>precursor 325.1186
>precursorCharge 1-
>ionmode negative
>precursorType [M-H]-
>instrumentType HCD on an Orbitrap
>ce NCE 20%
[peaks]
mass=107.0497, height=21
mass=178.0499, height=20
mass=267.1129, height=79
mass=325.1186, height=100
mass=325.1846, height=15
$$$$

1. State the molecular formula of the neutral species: C18H18N2O4
2. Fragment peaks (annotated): 267.1129 C16H15N2O2-; 178.0499 C9H8NO3-; 107.0497 C7H7O-
3. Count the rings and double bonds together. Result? 11
4. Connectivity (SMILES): c1(OCC(=O)Nc2ccc3c(c2)C(=O)NCCO3)cccc(C)c1
